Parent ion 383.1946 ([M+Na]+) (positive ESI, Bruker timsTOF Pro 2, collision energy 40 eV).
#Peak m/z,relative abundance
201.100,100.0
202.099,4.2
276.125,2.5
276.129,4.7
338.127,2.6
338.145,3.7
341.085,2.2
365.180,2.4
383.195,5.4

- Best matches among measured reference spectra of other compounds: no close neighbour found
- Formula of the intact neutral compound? C20H28N2O4
- Fragmentation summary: 201.100 C10H14N2NaO+
- Unsaturation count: 8
- Record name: 1-({[2-(dimethylcarbamoyl)-4-methylphenyl]carbamoyl}methyl)cycloheptane-1-carboxylic acid
- 2D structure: Cc1ccc(NC(=O)CC2(C(=O)O)CCCCCC2)c(C(=O)N(C)C)c1
